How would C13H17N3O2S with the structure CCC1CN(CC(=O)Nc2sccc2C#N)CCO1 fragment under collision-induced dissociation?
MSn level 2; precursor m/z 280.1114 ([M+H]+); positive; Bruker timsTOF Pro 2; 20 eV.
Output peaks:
74.0602 8 | 85.0523 2 | 128.1076 77 | 137.0176 4 | 208.0547 32 | 226.0647 5 | 238.0653 8 | 280.1121 100
CCS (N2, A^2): 164.7
